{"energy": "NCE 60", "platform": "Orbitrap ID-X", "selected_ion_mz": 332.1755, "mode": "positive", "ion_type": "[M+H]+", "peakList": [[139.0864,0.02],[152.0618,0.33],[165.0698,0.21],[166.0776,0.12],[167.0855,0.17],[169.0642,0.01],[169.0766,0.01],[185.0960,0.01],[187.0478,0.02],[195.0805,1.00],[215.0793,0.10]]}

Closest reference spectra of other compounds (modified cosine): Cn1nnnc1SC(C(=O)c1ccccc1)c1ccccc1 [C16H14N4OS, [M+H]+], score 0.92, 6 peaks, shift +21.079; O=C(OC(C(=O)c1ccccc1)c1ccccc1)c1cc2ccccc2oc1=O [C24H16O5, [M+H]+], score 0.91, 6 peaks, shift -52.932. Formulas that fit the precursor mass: C11H19F2N9O (+0.5 ppm), C21H21N3O (-0.7 ppm), C10H23F2N5O5 (+4.5 ppm); 17 CHNOPSFCl formulas within 5 ppm. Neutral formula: C21H21N3O. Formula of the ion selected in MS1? C21H22N3O+. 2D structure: Cn1nc2c(c1NC(=O)c1ccc(Cc3ccccc3)cc1)CCC2.
